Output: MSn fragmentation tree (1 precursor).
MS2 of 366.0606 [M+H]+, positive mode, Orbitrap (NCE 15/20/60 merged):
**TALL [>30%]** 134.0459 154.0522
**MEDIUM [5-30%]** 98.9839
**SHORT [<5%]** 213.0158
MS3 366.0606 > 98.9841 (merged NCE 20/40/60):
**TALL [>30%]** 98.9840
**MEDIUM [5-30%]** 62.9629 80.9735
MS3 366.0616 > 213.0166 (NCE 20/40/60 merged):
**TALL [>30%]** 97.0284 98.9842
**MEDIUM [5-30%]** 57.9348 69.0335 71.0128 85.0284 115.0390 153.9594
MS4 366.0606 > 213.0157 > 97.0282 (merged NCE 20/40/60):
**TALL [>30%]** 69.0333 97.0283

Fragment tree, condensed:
C10H14FN5O7P+ -(C10H10FN5O3)-> H4O4P+
C10H14FN5O7P+ -(C5H4FN5)-> C5H10O7P+ -(H5O5P)-> C5H5O2+
- Formula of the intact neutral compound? C10H13FN5O7P
- How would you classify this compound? Purine ribonucleotides
- SMILES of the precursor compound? Fc1nc(N)c2ncn(C3OC(COP(=O)(O)O)C(O)C3O)c2n1
- Name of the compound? fludarabine phosphate
